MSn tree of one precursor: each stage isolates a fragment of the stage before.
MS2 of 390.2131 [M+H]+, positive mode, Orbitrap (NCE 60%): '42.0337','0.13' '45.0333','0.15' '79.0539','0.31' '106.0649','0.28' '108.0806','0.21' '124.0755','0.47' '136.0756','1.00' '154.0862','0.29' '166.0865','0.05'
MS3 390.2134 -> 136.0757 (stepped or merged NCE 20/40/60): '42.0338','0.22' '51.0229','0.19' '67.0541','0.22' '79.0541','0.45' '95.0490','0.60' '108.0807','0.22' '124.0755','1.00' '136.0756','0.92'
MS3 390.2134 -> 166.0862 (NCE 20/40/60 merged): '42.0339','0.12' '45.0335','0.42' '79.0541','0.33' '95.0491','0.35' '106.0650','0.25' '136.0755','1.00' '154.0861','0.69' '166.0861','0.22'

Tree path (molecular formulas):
C19H28N5O4+ -(C11H18N4O3)-> C8H10NO+
C19H28N5O4+ -(C10H16N4O2)-> C9H12NO2+
Formula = C19H27N5O4
Smiles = COCc1cnc(OC)c(CNC2CCN(c3cc(=O)n(C)c(=O)n3C)C2)c1
